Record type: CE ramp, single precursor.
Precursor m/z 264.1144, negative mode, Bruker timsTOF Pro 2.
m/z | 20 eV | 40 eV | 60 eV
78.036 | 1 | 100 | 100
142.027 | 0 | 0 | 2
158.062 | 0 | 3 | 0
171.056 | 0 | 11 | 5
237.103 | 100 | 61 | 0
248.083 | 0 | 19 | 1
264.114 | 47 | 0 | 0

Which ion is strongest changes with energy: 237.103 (C15H13N2O-) at the low end, 78.036 (C5H4N-) at the high end.
Adduct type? [M-H]-. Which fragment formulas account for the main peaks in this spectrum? 248.083 C15H10N3O-; 237.103 C15H13N2O-; 171.056 C10H7N2O-; 78.036 C5H4N-. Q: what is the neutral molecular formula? C16H15N3O. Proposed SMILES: CC(C)(C#N)c1ccc(NC(=O)c2ccncc2)cc1.
